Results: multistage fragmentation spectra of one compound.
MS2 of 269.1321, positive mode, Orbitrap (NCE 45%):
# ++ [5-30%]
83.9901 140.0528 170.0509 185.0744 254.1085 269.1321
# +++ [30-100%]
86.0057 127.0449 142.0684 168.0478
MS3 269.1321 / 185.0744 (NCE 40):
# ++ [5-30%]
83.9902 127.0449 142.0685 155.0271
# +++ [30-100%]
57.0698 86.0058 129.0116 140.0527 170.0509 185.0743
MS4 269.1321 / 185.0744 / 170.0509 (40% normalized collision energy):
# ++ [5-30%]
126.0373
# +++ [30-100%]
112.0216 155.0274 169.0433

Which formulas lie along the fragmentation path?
C13H21N2O2S+, minus C5H8O gives C8H13N2OS+, minus CH3 gives C7H10N2OS+
Note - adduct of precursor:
[M+H]+
Anyone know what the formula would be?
C13H20N2O2S
In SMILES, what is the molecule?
C(=O)(NCC1CCCO1)c1cnc(C(C)(C)C)s1
